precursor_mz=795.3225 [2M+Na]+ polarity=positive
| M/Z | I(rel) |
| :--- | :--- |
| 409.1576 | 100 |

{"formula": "C21H26N2O3S", "instrument": "Bruker timsTOF Pro 2", "collision_energy": "40 eV", "ccs": "278.9"}
